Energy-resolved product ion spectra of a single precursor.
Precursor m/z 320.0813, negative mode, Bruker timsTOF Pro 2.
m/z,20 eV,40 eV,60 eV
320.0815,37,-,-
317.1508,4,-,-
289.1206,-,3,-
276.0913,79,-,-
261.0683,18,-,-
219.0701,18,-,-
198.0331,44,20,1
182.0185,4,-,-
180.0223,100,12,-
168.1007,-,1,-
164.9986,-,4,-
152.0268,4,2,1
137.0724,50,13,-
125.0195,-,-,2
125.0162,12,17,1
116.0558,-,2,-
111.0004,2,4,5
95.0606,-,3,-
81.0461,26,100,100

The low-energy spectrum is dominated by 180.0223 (C9H7ClNO-), the high-energy spectrum by 81.0461 (C4H5N2-).
- Which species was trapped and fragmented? [M-H]-
- Major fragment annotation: 276.0913 C14H15ClN3O-; 198.0331 C9H9ClNO2-; 180.0223 C9H7ClNO-; 137.0724 C7H9N2O-; 125.0162 C7H6Cl-; 81.0461 C4H5N2-
- Which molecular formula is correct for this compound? C15H16ClN3O3
- Identify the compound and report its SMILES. Cc1cnn(CC(=O)N(CC(=O)O)Cc2ccc(Cl)cc2)c1
